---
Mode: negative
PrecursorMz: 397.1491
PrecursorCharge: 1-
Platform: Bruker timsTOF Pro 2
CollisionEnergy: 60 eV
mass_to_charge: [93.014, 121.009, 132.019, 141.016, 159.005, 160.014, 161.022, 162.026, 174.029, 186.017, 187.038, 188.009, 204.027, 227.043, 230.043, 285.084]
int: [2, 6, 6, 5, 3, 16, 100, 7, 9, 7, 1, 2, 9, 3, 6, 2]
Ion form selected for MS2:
[M-H]-
MolecularFormula:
C18H21F3N4O3
Output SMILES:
CC(C)c1noc(CN2CCN(C(=O)c3ccc(C(F)(F)F)cc3O)CC2)n1
Which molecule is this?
2-(4-{[3-(propan-2-yl)-1,2,4-oxadiazol-5-yl]methyl}piperazine-1-carbonyl)-5-(trifluoromethyl)phenol
